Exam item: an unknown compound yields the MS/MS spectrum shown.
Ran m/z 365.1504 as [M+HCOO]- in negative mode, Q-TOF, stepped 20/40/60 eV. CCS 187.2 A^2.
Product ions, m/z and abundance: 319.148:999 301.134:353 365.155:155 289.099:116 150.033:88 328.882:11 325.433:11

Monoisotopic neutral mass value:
320.1536
Ion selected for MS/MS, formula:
C18H22FN2O5-
Key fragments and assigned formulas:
319.148 C17H20FN2O3-, 301.134 C17H18FN2O2-, 289.099 C15H14FN2O3-
Annotate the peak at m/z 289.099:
C15H14FN2O3-
Write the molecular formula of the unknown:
C17H21FN2O3
What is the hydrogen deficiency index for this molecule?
8
In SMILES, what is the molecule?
O=C(NC1CCN(Cc2ccc(F)cc2)C1=O)C1CCC(O)C1
So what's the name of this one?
(1R,3R)-N-{1-[(4-fluorophenyl)methyl]-2-oxopyrrolidin-3-yl}-3-hydroxycyclopentane-1-carboxamide
